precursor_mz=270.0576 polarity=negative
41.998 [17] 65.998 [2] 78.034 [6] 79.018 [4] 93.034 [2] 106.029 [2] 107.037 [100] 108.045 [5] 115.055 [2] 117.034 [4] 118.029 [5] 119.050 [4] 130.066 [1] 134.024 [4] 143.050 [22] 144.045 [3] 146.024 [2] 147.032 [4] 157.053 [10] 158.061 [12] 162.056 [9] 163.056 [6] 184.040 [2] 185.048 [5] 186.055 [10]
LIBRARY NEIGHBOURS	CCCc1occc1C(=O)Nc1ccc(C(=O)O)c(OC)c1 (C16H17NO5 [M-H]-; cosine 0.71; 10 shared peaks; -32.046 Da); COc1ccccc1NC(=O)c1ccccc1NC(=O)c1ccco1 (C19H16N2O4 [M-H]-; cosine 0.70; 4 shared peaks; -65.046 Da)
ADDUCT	[M-H]-
NEUTRAL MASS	271.0656
CANDIDATE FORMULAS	C8H18NO5PS (+2.0 ppm), C12H11F2NO4 (-2.7 ppm), C10H11ClFN5O (+4.7 ppm); 17 CHNOPSFCl formulas within 5 ppm
FORMULA	C12H11F2NO4
FRAGMENTS	186.055 C11H8NO2-, 162.056 C9H8NO2-, 158.061 C10H8NO-, 157.053 C10H7NO-, 108.045 C6H6NO-, 107.037 C6H5NO-, 78.034 C5H4N-, 41.998 CNO-
GROUPS	carboxylic acid, amide, phenol, benzene ring
SMILES	O=C(O)c1cc(NC(=O)C2CC(F)(F)C2)ccc1O
NAME	5-(3,3-difluorocyclobutaneamido)-2-hydroxybenzoic acid
INSTRUMENT	Orbitrap ID-X
COLLISION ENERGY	60% (normalized)
